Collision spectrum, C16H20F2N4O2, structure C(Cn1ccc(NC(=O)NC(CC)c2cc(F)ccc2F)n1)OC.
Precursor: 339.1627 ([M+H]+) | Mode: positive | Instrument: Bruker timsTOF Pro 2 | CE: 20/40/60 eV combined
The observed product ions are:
81.0449 = 3
101.0201 = 3
107.0296 = 2
110.0354 = 3
110.0715 = 2
127.0359 = 100
136.0513 = 30
142.0977 = 2
155.0674 = 7
168.0775 = 49
185.1042 = 86
339.1628 = 13
CCS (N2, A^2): 180.1
